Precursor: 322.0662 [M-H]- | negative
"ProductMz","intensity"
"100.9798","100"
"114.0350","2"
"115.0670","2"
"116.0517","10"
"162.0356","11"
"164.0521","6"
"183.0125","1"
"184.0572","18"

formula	C16H15ClFNO3
precursor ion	C16H14ClFNO3-
smiles	O=C(NC1(c2cccc(F)c2)CCOCC1)c1ccoc1Cl
instrument	Bruker timsTOF Pro 2
collision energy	60 eV
ccs	169.8
